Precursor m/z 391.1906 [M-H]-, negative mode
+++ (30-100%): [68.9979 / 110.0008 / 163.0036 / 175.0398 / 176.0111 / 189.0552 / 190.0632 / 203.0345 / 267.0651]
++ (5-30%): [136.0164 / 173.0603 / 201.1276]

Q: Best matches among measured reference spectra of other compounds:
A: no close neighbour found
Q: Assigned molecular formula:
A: C25H28O4
Q: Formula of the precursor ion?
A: C25H27O4-
Q: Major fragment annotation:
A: 267.0651 C16H11O4-, 203.0345 C11H7O4-, 189.0552 C11H9O3-, 163.0036 C8H3O4-, 68.9979 C3HO2-
Q: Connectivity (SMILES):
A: CC(C)=CCCC(C)=CCc1c(O)cc(O)c2c1OC(c1ccccc1)CC2=O
Q: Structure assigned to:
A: 8-[(2E)-3,7-dimethylocta-2,6-dienyl]-5,7-dihydroxy-2-phenyl-2,3-dihydrochromen-4-one
Q: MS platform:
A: Orbitrap ID-X
Q: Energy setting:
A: 60% (normalized)
